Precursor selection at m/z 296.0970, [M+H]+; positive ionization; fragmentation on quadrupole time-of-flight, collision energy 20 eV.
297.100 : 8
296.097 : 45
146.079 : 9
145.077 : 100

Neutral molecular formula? C15H13N5S
Precursor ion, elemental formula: C15H14N5S+
Annotation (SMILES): c1ccn2cc(CCNc3ncnc4sccc34)nc2c1
